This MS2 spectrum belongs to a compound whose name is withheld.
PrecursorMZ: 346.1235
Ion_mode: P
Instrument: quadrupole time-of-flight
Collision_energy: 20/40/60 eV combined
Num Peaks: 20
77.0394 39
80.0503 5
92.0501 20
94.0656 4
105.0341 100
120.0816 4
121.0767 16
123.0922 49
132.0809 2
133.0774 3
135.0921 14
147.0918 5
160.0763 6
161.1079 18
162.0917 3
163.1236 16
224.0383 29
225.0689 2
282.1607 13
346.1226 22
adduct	[M+H]+
formula	C17H19N3O3S
smiles	CN(Cc1ccccn1)S(=O)(=O)C1CN(C(=O)c2ccccc2)C1
